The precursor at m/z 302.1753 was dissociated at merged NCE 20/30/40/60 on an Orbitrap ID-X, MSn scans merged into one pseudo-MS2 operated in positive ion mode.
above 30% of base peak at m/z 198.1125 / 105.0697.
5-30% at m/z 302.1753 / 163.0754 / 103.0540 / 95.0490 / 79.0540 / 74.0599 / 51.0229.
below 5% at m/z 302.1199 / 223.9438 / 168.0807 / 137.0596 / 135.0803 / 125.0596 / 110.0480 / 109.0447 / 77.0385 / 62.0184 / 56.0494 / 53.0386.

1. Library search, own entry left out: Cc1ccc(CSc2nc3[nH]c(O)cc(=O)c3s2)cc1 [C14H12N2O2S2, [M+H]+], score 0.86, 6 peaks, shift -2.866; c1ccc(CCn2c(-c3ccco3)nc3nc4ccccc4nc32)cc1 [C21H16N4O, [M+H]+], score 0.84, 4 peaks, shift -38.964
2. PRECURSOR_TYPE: [M+H]+
3. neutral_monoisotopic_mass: 301.1678
4. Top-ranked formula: C18H23NO3
5. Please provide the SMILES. COc1cccc(OCC(O)CNC(C)c2ccccc2)c1
